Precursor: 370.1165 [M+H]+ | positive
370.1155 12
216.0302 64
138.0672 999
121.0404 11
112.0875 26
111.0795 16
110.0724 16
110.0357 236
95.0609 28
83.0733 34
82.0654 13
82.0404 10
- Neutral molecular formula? C12H18F3N5O3S
- Structure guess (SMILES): CCn1cc(NC(=O)NC2CCN(S(=O)(=O)C(F)(F)F)CC2)cn1
- MS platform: Bruker timsTOF Pro 2
- Collision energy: 40 eV
- Collision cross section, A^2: 184.2
